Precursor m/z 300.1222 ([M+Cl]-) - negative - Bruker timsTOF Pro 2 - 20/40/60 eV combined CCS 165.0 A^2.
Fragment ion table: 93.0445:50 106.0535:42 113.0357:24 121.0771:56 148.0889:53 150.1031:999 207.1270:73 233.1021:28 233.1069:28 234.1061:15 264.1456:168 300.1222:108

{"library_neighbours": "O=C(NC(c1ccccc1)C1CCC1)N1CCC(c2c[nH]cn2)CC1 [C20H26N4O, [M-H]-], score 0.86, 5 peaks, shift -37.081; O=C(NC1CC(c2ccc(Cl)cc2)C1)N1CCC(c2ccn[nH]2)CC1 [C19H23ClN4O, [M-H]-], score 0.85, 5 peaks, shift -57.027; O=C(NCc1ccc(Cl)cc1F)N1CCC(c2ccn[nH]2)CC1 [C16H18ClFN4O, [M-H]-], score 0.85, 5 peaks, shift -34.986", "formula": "C12H19N5O2", "fragments": "264.1456 C12H18N5O2-, 207.1270 C10H15N4O-, 150.1031 C8H12N3-", "groups": "amide, urea, piperidine, imidazole", "smiles": "c1nc[nH]c1C1CCN(C(=O)CNC(=O)NC)CC1"}
